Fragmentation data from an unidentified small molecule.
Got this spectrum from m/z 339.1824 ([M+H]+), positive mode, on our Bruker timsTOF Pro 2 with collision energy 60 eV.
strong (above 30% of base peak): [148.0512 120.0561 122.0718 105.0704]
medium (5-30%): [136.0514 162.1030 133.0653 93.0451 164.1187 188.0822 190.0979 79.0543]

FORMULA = C19H22N4O2
SMILES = O=C(Nc1cccnc1N1CCCC1)NC1c2ccccc2CC1O
